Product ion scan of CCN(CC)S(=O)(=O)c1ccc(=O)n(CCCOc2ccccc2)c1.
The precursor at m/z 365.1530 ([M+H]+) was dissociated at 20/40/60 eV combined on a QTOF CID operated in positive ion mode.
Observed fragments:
271.1114 100
135.0687 40
152.0715 39
365.1536 38
136.0762 25
200.0382 14
108.0453 12
80.0498 11
134.0608 10
124.0401 8
106.0659 8
273.1086 7
151.0638 4
107.0504 4
77.0389 3
179.1183 3
120.0450 3
96.0450 3
70.0655 3
78.0340 3
Collision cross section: 188.9
